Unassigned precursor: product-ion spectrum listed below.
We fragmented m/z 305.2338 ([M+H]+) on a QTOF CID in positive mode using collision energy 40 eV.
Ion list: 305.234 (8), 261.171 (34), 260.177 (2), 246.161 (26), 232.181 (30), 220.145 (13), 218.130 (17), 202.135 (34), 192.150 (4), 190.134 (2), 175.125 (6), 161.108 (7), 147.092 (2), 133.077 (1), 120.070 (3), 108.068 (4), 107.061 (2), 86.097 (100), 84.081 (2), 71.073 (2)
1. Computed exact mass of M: 304.2263
2. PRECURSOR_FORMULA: C17H29N4O+
3. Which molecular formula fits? C17H28N4O
4. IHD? 6
5. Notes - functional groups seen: amide, tertiary amine, pyridine, piperidine
6. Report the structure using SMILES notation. CCC(C(=O)NCC1CCN(c2ccncc2)CC1)N(C)C
